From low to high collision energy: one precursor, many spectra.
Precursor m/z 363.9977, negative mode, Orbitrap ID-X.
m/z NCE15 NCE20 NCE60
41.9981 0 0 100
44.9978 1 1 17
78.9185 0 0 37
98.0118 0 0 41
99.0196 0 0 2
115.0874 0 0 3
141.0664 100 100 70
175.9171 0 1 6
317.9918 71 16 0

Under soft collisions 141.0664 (C6H9N2O2-) leads; under hard collisions 41.9981 (CNO-) leads.
Q: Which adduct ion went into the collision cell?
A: [M+HCOO]-
Q: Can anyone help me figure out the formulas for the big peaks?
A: 317.9918 C10H13BrN3O2S-; 141.0664 C6H9N2O2-; 98.0118 C3H2N2O2-; 78.9185 Br-; 41.9981 CNO-
Q: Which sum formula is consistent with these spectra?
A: C10H14BrN3O2S
Q: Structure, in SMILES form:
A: CC(C)C(NC(=O)Nc1cscc1Br)C(N)=O
